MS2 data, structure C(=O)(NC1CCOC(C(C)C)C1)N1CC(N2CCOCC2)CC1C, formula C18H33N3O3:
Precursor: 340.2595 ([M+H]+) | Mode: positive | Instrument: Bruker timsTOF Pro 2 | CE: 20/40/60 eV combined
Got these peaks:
strong (>30%): 155.0819 [C7H11N2O2+] 340.2604 [C18H34N3O3+]
medium (5-30%): 100.0762 [C5H10NO+] 112.0761 [C6H10NO+] 129.1026 [C6H13N2O+] 171.1495 [C9H19N2O+] 197.1288 [C10H17N2O2+] 214.1556 [C10H20N3O2+]
weak (<5%): 84.0813 [C5H10N+] 86.0606 [C4H8NO+] 109.1015 [C8H13+] 111.0558 [C5H7N2O+] 127.0871 [C6H11N2O+] 298.2133 [C15H28N3O3+]
